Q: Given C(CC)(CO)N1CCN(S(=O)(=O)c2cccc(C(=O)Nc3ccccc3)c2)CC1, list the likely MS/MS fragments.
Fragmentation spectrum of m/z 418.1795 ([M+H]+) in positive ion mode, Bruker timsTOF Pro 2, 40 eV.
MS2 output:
mz,intensity
83.060,22
84.068,12
85.076,13
98.097,5
127.123,100
140.131,3
155.118,4
253.064,33
325.123,5
358.123,9
400.171,6
418.180,9
